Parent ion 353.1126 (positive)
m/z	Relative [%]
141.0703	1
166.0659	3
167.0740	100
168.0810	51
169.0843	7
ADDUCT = [M+H]+
NEUTRAL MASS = 352.1046
CANDIDATE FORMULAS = C20H17FN2OS (+2.2 ppm), C11H21Cl2F3N4O (+2.5 ppm), C13H21ClF4O4 (-3.2 ppm), C9H17ClF4N6O2 (+4.4 ppm), C10H23Cl2FN4O4 (-7.7 ppm); 106 CHNOPSFCl formulas within 10 ppm
FORMULA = C20H17FN2OS
PRECURSOR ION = C20H18FN2OS+
FRAGMENTS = 168.0810 C12H10N+
RDBE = 13
SMILES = O=C(CSc1ccc(F)cc1)NC(c1ccccc1)c1ccccn1
INSTRUMENT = Bruker timsTOF Pro 2
COLLISION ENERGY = 60 eV
CCS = 178.1
